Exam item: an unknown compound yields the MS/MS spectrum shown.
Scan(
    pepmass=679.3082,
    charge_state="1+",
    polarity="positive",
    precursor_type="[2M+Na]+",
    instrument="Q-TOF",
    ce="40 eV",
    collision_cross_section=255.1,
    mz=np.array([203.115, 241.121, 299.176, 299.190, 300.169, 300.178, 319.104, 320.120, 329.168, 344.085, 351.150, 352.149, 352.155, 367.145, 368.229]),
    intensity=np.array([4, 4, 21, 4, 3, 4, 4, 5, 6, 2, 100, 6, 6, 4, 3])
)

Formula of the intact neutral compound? C16H22F2N2O3. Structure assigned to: N-[2-(3,4-difluorophenoxy)ethyl]-4-ethoxypiperidine-1-carboxamide. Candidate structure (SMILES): N(CCOc1ccc(F)c(F)c1)C(=O)N1CCC(OCC)CC1.
